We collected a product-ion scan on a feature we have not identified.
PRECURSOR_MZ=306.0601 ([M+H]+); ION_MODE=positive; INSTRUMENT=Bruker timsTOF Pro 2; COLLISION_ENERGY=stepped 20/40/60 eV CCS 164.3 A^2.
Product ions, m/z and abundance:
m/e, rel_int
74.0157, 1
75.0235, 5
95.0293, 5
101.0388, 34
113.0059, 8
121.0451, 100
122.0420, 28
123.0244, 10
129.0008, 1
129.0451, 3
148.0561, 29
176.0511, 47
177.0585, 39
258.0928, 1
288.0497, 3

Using [M+H]+, the arithmetic 306.0601 - 1.0073 gives 305.0528 Da for M.
Within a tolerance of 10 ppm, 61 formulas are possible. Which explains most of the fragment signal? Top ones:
C13H6F3N5O +1.2 ppm, 100%
C15H12FNO3S +2.1 ppm, 99%
C10H7F4N5O2 -2.5 ppm, 100%
C11H11F3N3O2P -4.2 ppm, 100%
Coverage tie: C15H12FNO3S and C13H6F3N5O. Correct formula C15H12FNO3S, mass error +2.1 ppm, RDBE 10.
Given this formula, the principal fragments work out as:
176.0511 C10H7FNO+, loss of C5H6O2S
148.0561 C9H7FN+, loss of C6H6O3S
113.0059 C5H5OS+, loss of C10H8FNO2
95.0293 C6H4F+, loss of C9H9NO3S
75.0235 C6H3+, loss of C9H10FNO3S
Identified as 2-(4-fluorophenyl)-4-{[(2-methylfuran-3-yl)sulfinyl]methyl}-1,3-oxazole (C15H12FNO3S); SMILES: Cc1occc1S(=O)Cc1coc(-c2ccc(F)cc2)n1
